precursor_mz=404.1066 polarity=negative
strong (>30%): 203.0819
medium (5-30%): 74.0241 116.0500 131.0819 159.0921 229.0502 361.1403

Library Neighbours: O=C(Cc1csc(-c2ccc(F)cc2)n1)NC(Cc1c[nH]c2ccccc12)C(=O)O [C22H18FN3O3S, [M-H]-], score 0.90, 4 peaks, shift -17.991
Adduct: [M-H]-
Neutral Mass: 405.1147
Formula: C22H19N3O3S
Precursor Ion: C22H18N3O3S-
Fragments: 203.0819 C11H11N2O2-, 159.0921 C10H11N2-, 116.0500 C8H6N-, 74.0241 C2H4NO2-
Instrument: Orbitrap ID-X
Collision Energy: NCE 30
